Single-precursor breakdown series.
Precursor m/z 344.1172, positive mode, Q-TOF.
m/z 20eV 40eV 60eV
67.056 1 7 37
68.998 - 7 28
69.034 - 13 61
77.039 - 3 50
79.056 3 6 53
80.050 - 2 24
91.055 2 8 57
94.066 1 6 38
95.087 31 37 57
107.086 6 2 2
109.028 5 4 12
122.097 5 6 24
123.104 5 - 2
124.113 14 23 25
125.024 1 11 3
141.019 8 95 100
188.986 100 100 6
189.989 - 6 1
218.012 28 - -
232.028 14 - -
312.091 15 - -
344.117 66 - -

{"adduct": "[M+H]+", "formula": "C15H21NO6S", "smiles": "COCC1(C2CCC2)CN(S(=O)(=O)c2cc(C(=O)O)oc2C)C1"}
